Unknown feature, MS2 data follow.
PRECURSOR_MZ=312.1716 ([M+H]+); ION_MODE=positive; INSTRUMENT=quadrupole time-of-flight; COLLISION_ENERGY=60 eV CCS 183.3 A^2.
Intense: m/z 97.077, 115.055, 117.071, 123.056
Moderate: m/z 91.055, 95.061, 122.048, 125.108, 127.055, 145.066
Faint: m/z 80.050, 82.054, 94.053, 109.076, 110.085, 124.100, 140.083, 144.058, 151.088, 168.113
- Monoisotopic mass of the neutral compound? 311.1634
- Major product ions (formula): 145.066 C10H9O+, 125.108 C7H13N2+, 123.056 C6H7N2O+, 122.048 C6H6N2O+, 117.071 C9H9+, 115.055 C9H7+, 97.077 C5H9N2+, 91.055 C7H7+
- Proposed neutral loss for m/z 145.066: C8H13N3O
- Formula: C18H21N3O2
- How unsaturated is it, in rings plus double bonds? 10
- functional_groups: amide, benzene ring, furan, pyrazole
- Report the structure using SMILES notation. c1cccc2oc(C(C)NC(=O)c3c(C)nn(CC)c3C)cc12
